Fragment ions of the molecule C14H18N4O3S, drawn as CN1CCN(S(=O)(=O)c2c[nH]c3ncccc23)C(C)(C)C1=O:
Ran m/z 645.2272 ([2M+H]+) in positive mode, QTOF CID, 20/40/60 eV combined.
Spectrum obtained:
ions = [(115.1226,6),(118.0523,2),(125.1079,4),(126.0932,4),(133.0411,8),(143.1188,25),(177.0709,2),(181.0068,50),(323.1170,100)]
Collision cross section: 239.3
